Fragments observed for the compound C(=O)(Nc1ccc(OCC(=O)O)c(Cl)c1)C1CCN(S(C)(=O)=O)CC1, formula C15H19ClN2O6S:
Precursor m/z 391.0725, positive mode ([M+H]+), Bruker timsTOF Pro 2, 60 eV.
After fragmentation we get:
strong (>30%): 84.0814 [C5H10N+]
medium (5-30%): 82.0663 [C5H8N+] 108.0126 [C2H6NO2S+] 112.0758 [C6H10NO+]
weak (<5%): 107.0495 [C7H7O+] 142.0074 164.0725 [C6H14NO2S+] 218.0776
Ion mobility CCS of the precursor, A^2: 148.7
